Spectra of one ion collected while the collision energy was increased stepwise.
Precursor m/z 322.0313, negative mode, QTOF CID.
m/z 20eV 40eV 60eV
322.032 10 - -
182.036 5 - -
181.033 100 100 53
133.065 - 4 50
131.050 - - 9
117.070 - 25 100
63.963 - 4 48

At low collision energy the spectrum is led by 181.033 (C9H9O2S-); at high energy, 117.070 (C9H9-) takes over.
Q: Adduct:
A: [M-H]-
Q: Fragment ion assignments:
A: 181.033 C9H9O2S-, 117.070 C9H9-, 63.963 O2S-
Q: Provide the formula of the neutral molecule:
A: C15H14ClNO3S
Q: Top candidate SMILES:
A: O=S(=O)(Nc1c(O)cccc1Cl)c1ccc2c(c1)CCC2
